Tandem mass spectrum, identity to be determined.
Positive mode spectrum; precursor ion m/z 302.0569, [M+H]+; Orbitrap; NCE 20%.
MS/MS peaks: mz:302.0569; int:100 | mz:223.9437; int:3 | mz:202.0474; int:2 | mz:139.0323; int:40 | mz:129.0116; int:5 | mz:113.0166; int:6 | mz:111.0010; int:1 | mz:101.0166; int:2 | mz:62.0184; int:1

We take [M+H]+, so the intact neutral weighs 302.0569 - 1.0073 = 301.0496 Da.
Elemental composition C12H10F3N3OS (-0.1 ppm, RDBE 8), picked from 28 formulas within 5 ppm.
Breaking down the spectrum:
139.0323 C6H7N2S+, loss of C6H4F3NO
113.0166 C4H5N2S+, loss of C8H6F3NO
Proposed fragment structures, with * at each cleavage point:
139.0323 *C1CN(c2nccs2)C1
Output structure s1ccnc1N1CC(Oc2ccnc(C(F)(F)F)c2)C1, formula C12H10F3N3OS.
